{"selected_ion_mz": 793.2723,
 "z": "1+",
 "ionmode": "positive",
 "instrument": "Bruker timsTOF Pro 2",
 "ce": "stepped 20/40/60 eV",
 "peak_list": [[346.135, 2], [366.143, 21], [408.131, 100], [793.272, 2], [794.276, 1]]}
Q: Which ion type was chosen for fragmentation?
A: [2M+Na]+
Q: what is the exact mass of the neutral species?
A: 385.1413
Q: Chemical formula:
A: C18H19F4N3O2
